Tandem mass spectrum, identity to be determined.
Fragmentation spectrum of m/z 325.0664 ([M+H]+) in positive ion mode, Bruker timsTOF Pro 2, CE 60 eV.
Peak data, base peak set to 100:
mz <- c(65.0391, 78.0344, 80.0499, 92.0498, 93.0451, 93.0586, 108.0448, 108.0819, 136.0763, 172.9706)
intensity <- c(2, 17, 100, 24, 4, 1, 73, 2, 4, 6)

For [M+H]+ the neutral molecule weighs 325.0664 - 1.0073 = 324.0591.
Allowing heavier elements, C13H17BrN4O fits at +1.7 ppm (RDBE 7).
Fragments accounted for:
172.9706 C5H6BrN2+, loss of C8H12N2O
108.0448 C6H6NO+, loss of C7H12BrN3
92.0498 C6H6N+, loss of C7H12BrN3O
80.0499 C5H6N+, loss of C8H12BrN3O
78.0344 C5H4N+, loss of C8H14BrN3O
Spectrum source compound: CCOc1ncccc1CNCc1nn(C)cc1Br, C13H17BrN4O.
